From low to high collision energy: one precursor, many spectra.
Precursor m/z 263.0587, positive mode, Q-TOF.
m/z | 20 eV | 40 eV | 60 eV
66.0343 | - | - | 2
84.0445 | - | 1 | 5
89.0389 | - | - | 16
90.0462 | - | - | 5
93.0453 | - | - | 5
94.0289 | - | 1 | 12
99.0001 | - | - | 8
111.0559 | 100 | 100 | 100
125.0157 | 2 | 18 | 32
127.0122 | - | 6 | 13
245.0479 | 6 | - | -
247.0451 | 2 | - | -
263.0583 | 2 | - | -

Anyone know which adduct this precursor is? [M+H]+. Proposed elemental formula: C13H11ClN2O2. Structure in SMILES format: C(C(=O)Nc1cnccc1O)c1ccc(Cl)cc1.
